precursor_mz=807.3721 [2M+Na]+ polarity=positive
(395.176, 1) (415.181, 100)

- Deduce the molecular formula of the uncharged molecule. C21H26F2N2O3
- Any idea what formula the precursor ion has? C42H52F4N4NaO6+
- How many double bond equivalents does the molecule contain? 9
- Instrument: Bruker timsTOF Pro 2
- CE: 40 eV
- CCS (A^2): 267.2
